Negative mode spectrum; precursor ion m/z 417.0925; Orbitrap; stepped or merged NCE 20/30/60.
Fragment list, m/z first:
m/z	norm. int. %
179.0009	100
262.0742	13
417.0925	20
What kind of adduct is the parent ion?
[M-H]-
Monoisotopic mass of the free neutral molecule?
418.1008
What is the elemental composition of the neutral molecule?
C20H17ClF2N4O2
Tentative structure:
O=C(Nc1ccc(F)cc1F)N1CCC(n2cnc3cc(Cl)ccc3c2=O)CC1
So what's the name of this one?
4-(7-CHLORO-4-OXO-3,4-DIHYDROQUINAZOLIN-3-YL)-N-(2,4-DIFLUOROPHENYL)PIPERIDINE-1-CARBOXAMIDE
